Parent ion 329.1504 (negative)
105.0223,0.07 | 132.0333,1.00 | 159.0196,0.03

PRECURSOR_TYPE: [M-H]-. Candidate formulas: C18H22N2O4 (-0.9 ppm), C15H23FN2O5 (-4.3 ppm), C16H27FN2S2 (-6.9 ppm), C11H22ClF3N6 (+9.1 ppm); 48 CHNOPSFCl formulas within 10 ppm. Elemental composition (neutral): C18H22N2O4. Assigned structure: COc1ccc(C#N)cc1NC(=O)CC1(C(=O)O)CCCCCC1. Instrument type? Bruker timsTOF Pro 2. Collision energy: 60 eV. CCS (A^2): 179.5.
